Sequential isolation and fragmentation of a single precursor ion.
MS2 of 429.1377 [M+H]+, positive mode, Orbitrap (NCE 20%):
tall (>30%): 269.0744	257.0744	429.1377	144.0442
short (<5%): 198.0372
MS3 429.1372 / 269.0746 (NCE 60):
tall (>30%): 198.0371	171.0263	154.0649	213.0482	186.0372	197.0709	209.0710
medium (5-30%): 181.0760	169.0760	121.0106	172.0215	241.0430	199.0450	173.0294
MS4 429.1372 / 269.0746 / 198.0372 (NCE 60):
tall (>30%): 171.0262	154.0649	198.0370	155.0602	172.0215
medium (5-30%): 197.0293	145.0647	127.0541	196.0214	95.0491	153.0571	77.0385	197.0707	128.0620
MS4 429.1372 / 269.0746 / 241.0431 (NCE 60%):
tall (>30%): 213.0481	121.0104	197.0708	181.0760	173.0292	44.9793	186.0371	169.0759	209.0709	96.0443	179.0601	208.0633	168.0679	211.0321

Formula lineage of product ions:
C24H21N4O2S+, minus C9H8N2O gives C15H13N2OS+, minus C3H5NO gives C12H8NS+
C24H21N4O2S+, minus C9H8N2O gives C15H13N2OS+, minus C2H4 gives C13H9N2OS+
1. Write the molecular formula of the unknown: C24H20N4O2S
2. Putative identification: N-[(6-ETHYL-5-OXO-5,6-DIHYDROPYRIDO[2,3-B][1,5]BENZOTHIAZEPIN-9-YL)METHYL]-1H-INDOLE-4-CARBOXAMIDE
3. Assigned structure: c1c[nH]c2cccc(C(=O)NCc3ccc4c(c3)Sc3ncccc3C(=O)N4CC)c12
